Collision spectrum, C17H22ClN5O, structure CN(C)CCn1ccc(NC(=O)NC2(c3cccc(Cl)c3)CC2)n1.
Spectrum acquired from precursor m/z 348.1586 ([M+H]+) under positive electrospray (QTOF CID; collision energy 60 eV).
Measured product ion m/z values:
peak_mz int
70.066 108
72.082 1000
115.054 727
116.063 822
117.058 53
151.032 88
153.034 145
168.058 381
Ion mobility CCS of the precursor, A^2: 182.0
